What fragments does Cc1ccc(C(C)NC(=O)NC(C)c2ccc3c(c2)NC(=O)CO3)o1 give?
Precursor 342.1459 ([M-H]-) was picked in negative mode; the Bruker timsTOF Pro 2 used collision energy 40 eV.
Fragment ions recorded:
moz=146.0611, height=100
moz=191.0822, height=96
moz=163.0875, height=88
moz=174.0563, height=86
moz=124.0773, height=25
moz=144.0455, height=20
moz=148.0400, height=9
moz=161.0716, height=8
moz=119.0499, height=5
moz=234.0877, height=3
moz=82.0652, height=3
Collision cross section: 181.1
